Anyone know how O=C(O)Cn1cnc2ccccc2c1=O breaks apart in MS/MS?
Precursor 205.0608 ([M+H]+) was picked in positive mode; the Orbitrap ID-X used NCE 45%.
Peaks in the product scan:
**+++ (>30%)** 147.0549 [C8H7N2O+]
**++ (5-30%)** 120.0440	148.0389	92.0491	129.0443 [C8H5N2+]	132.0441	130.0284 [C8H4NO+]	205.0607 [C10H9N2O3+]
**+ (<5%)** 131.0600 [C8H7N2+]	104.0491
